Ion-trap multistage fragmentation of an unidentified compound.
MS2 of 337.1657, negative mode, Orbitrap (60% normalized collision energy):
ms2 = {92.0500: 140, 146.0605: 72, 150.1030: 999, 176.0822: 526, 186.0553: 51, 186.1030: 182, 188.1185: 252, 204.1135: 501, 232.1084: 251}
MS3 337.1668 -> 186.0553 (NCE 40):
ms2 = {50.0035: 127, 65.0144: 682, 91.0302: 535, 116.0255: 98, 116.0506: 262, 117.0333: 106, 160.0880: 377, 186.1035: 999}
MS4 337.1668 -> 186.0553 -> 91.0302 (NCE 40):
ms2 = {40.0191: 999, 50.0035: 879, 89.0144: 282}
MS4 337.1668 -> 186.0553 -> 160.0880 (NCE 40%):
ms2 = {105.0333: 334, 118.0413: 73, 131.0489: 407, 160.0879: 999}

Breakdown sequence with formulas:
C19H21N4O2- -(C8H13N3)-> C11H8NO2-
What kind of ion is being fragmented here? [M-H]-
Empirical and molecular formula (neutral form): C19H22N4O2
Identity: N-(5-cyclopentyl-1H-pyrazol-3-yl)-5-oxo-1-phenylpyrrolidine-3-carboxamide
Canonical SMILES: O=C(Nc1cc(C2CCCC2)[nH]n1)C1CC(=O)N(c2ccccc2)C1
